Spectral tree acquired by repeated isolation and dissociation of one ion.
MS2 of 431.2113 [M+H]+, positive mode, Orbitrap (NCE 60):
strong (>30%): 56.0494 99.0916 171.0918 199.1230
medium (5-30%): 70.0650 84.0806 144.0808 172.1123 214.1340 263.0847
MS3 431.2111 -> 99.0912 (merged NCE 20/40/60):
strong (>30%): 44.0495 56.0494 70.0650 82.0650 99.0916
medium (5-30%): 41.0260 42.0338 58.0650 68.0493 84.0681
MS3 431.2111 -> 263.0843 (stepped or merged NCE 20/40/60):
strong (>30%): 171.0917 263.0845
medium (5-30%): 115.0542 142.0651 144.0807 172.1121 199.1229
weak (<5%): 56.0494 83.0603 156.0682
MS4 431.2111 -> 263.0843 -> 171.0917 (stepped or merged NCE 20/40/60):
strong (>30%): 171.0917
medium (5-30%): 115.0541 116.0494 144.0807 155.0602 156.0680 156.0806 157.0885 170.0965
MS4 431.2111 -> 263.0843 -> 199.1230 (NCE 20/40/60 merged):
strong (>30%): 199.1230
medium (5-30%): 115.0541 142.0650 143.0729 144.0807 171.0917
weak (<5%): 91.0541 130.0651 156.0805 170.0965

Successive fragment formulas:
C22H31N4O3S+ -(C17H20N2O3S)-> C5H11N2+
C22H31N4O3S+ -(C9H16N2O)-> C13H15N2O2S+ -(C2H4O2S)-> C11H11N2+
C22H31N4O3S+ -(C9H16N2O)-> C13H15N2O2S+ -(O2S)-> C13H15N2+
Formula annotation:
C22H30N4O3S
Report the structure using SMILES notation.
CC1=C(c2ccccc2)S(=O)(=O)N=C1N1CCCN(C(=O)NC2CCCCC2)CC1
Name:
N-CYCLOHEXYL-4-(4-METHYL-1,1-DIOXIDO-5-PHENYL-3-ISOTHIAZOLYL)-1,4-DIAZEPANE-1-CARBOXAMIDE
